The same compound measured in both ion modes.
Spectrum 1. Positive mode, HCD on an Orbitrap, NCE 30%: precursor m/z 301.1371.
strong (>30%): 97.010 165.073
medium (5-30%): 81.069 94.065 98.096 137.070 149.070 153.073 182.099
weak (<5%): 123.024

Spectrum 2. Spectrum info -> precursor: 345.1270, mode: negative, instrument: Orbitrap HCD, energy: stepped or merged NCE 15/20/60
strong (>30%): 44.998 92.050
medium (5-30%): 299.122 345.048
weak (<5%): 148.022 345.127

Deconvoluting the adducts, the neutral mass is 300.1298 from 301.1371 as [M+H]+; 300.1288 from 345.1270 as [M+HCOO]-.
FORMULA: C17H20N2OS
FRAGMENTS: from the [M+H]+ precursor, 165.073 C10H13S+, 149.070 C8H9N2O+, 137.070 C7H9N2O+, 97.010 C5H5S+, 81.069 C6H9+
SMILES: O=C(NCC1(c2cccs2)CCCC1)Nc1ccccc1
